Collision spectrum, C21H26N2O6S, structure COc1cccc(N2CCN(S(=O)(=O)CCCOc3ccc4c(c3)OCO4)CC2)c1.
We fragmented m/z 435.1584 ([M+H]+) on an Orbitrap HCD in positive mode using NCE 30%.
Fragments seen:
-----
- 149.0596 109 = C9H9O2+
- 150.0912 473 = C9H12NO+
- 177.1022 59 = C10H13N2O+
- 191.1178 170 = C11H15N2O+
- 192.1256 999 = C11H16N2O+
- 193.1332 39 = C11H17N2O+
- 205.1336 42
- 435.1583 161 = C21H27N2O6S+
-----
